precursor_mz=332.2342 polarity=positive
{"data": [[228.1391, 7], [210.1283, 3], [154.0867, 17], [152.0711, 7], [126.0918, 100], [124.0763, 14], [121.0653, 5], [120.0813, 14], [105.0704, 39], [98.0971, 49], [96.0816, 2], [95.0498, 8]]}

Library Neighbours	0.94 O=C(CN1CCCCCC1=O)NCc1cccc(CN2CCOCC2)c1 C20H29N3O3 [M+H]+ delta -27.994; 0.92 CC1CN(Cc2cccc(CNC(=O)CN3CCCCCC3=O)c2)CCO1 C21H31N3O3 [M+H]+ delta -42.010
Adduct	[M+H]+
Formula	C19H29N3O2
Fragments	126.0918 C7H12NO+; 105.0704 C8H9+; 98.0971 C6H12N+
Name	N-[(3-{[ethyl(methyl)amino]methyl}phenyl)methyl]-2-(2-oxoazepan-1-yl)acetamide
Smiles	CCN(C)Cc1cccc(CNC(=O)CN2CCCCCC2=O)c1
Instrument	Bruker timsTOF Pro 2
Collision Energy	40 eV
Ccs	176.3
